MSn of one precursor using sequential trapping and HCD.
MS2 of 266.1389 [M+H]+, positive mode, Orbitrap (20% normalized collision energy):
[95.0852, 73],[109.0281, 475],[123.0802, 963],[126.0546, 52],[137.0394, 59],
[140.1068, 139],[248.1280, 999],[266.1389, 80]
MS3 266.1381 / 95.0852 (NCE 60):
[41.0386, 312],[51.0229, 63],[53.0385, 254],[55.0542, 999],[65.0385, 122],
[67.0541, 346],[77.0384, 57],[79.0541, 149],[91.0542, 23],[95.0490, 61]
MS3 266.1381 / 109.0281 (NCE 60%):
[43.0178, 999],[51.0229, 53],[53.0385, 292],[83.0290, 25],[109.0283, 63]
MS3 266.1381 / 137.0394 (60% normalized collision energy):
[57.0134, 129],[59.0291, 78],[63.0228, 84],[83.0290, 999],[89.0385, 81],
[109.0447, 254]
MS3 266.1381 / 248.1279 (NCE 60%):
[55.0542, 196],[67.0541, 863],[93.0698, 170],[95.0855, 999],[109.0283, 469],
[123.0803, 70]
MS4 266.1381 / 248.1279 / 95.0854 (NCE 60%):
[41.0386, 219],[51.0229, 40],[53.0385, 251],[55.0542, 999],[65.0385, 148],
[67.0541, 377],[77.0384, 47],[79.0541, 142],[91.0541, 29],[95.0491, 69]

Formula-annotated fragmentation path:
C14H20NO4+, minus C7H9NO4 gives C7H11+
C14H20NO4+, minus C8H15NO2 gives C6H5O2+
C14H20NO4+, minus H2O gives C14H18NO3+, minus C7H7NO3 gives C7H11+
Q: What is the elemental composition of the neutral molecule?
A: C14H19NO4
Q: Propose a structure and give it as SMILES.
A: Cc1occc1C(=O)NC1CCCCCC1C(=O)O
